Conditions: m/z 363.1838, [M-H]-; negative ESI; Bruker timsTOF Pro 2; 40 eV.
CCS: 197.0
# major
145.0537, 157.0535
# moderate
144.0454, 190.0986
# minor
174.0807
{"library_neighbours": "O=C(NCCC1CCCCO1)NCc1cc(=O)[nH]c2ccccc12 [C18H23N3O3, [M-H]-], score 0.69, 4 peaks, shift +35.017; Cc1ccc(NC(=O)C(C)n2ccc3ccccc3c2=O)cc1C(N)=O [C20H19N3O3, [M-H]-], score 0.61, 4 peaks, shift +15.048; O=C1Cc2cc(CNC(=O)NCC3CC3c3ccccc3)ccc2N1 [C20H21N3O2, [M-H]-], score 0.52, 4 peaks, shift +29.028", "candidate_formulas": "C21H24N4O2 (+3.2 ppm), C14H21FN10O (+7.4 ppm), C15H29FN4O3S (-9.2 ppm), C13H23F3N8O (-9.9 ppm); 47 CHNOPSFCl formulas within 10 ppm", "formula": "C21H24N4O2", "fragments": "190.0986 C10H12N3O-, 144.0454 C9H6NO-", "rdbe": "12", "groups": "amide; methoxy; benzene ring; pyridine; indole", "smiles": "COc1cccc2[nH]cc(CCNC(=O)c3ccc(NCC4CC4)nc3)c12"}
